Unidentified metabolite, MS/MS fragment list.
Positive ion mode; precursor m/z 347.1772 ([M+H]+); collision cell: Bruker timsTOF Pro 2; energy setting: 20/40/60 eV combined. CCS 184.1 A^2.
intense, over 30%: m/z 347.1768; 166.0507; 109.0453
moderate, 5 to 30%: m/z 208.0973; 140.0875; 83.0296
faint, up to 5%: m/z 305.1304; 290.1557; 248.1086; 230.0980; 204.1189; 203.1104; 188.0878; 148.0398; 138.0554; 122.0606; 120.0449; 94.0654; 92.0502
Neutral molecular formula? C19H23FN2O3. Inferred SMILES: Cc1[nH]c(C(=O)N(C)Cc2ccccc2F)c(C)c1C(=O)OC(C)C.
